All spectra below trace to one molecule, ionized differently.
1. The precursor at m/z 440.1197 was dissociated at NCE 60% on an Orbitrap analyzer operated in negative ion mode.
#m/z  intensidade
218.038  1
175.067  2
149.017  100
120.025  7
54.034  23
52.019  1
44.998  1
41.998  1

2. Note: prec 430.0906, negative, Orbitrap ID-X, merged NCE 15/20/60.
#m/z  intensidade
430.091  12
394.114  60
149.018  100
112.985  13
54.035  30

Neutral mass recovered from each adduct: 395.1215 from 440.1197 as [M+HCOO]-; 395.1212 from 430.0906 as [M+Cl]-.
Formula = C20H18FN5OS
Fragments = from the [M+HCOO]- precursor, 54.034 C3H4N-
Smiles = Cn1nc(-c2ccc(F)cc2)cc1C(=O)NCCn1ccc(-c2ccsc2)n1
